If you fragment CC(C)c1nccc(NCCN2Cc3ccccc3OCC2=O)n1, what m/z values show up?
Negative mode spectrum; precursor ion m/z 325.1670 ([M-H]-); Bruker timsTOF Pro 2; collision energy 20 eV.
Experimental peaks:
Mass height
134.0609 10.5
136.0878 55.1
146.0599 7.5
149.0607 4.4
161.0602 5.4
177.1144 16.8
283.1572 100.0
325.1683 8.6
